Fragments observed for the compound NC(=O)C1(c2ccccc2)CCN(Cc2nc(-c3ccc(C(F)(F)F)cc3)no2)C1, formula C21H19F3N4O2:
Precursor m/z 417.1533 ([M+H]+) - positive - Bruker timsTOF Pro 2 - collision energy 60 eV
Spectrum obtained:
strong (>30%): 146.0969
medium (5-30%): 91.0542 105.0700 117.0703 129.0703 158.0969 174.0922 203.1184
weak (<5%): 103.0543 115.0544 128.0621 131.0860 143.0733 144.0811 186.0910
